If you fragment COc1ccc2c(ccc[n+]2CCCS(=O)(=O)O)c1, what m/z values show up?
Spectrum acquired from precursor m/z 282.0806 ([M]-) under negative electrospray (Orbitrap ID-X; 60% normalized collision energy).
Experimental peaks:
79.9569	29	O3S-
80.9647	9	HO3S-
93.9726	100	CH2O3S-
122.0039	3	C3H6O3S-
144.0451	56	C9H6NO-
145.0528	5	C9H7NO-
